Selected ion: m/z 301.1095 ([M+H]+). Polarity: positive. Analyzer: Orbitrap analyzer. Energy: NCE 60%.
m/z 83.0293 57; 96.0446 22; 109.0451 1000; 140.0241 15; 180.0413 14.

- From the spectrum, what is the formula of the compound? C15H13FN4O2
- Assigned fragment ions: 109.0451 C7H6F+
- What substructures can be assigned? amide, benzene ring, pyridine, aryl fluoride
- Structure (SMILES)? CN(Cc1ccccc1F)C(=O)c1cccn2c(=O)[nH]nc12
